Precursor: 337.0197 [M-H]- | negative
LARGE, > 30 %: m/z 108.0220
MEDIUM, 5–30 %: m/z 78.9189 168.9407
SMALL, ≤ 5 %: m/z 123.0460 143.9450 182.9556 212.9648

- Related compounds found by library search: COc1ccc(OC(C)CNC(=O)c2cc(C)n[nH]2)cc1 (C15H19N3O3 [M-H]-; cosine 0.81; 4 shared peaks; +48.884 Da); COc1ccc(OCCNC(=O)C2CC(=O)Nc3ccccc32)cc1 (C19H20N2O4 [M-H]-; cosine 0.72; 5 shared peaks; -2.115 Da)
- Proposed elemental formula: C14H15BrN2O3
- Fragment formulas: 168.9407 C5H2BrN2-, 108.0220 C6H4O2-, 78.9189 Br-
- SMILES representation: COc1ccccc1OCCNC(=O)c1cc(Br)c[nH]1
- Instrument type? Bruker timsTOF Pro 2
- CE: 60 eV
- CCS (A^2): 173.3
